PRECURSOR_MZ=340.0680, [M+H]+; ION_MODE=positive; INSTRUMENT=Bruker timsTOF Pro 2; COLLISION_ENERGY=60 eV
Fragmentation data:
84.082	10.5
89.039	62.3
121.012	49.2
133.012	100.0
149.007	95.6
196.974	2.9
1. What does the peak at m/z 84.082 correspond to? C5H10N+
2. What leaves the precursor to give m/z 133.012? C7H13NO4S
3. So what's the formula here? C15H17NO4S2
4. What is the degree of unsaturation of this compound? 8
5. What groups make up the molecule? carboxylic acid, sulfonamide, benzene ring, piperidine, thiophene
6. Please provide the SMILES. O=C(O)CC1CCCCN1S(=O)(=O)c1csc2ccccc12
